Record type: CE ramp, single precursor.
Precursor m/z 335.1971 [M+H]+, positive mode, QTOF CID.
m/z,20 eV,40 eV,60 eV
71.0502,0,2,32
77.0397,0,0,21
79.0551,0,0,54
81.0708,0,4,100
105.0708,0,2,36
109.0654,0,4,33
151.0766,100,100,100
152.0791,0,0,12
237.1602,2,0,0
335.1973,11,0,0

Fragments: 151.0766 C9H11O2+, 109.0654 C7H9O+, 105.0708 C8H9+, 81.0708 C6H9+, 79.0551 C6H7+, 77.0397 C6H5+, 71.0502 C4H7O+
Formula: C18H26N2O4
Smiles: Cc1oc(C(C)C)cc1C(=O)N1CCN(C(=O)C2CCCO2)CC1
